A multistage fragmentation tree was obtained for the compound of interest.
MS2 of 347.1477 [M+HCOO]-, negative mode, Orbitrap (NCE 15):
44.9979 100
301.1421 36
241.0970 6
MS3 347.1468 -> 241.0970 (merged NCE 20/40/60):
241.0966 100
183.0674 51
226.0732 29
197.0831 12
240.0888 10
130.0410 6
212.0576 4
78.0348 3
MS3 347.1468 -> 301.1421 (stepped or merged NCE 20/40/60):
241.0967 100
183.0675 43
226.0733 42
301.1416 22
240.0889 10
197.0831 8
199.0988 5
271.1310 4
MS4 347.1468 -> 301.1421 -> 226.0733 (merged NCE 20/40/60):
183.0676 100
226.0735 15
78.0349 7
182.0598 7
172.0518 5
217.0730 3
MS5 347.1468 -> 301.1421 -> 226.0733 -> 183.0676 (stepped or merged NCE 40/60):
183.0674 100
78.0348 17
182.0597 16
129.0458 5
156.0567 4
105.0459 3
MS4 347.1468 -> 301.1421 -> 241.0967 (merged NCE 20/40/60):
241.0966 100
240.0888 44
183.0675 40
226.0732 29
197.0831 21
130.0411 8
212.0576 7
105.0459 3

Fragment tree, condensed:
C15H19N6O4- -(C3H8NO3)-> C12H11N5O-
C15H19N6O4- -(CH2O2)-> C14H17N6O2- -(C3H9NO)-> C11H8N5O- -(CHNO)-> C10H7N4-
C15H19N6O4- -(CH2O2)-> C14H17N6O2- -(C2H6NO)-> C12H11N5O-
- Give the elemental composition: C14H18N6O2
- Structure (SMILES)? CCn1nccc1CN(CCO)c1ncnc2onc(C)c12
